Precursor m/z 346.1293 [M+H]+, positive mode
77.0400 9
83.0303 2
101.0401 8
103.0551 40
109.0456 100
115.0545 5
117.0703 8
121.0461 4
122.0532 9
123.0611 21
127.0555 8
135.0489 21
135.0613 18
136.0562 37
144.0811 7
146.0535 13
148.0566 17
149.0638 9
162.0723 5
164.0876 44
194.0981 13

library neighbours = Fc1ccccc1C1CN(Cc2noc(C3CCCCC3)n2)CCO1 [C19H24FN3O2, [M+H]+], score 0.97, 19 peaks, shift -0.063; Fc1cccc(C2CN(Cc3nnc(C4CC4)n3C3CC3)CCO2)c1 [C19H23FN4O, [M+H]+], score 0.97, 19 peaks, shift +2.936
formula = C14H15F4N5O
fragments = 194.0981 C11H13FNO+; 149.0638 C4H7F2N4+; 136.0562 C8H7FN+; 135.0489 C3H5F2N4+; 127.0555 C7H8FO+
smiles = Fc1ccccc1C1CN(Cc2nnnn2CC(F)(F)F)CCO1
instrument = Bruker timsTOF Pro 2
collision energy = 60 eV
ccs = 173.3
